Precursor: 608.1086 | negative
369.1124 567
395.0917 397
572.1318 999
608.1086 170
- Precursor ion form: [M+Cl]-
- Formula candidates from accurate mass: C19H27ClF3N7O6S (+1.4 ppm), C21H24F5N3O10 (+1.8 ppm), C25H22F3N7O4S (-2.5 ppm), C23H29F5NO6PS (+3.2 ppm); 340 CHNOPSFCl formulas within 5 ppm
- Determine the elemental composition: C25H22F3N7O4S
- Fragment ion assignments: 572.1318 C25H21F3N7O4S-
- Characteristic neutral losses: ClH (hydrogen chloride) to 572.1318
- Annotated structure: c1ccc(Nc2nccc(N(C)c3ccc(NC(=O)Nc4ccc(OC(F)(F)F)cc4)cc3)n2)cc1S(N)(=O)=O
- MS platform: Orbitrap ID-X
- CE: 15% (normalized)
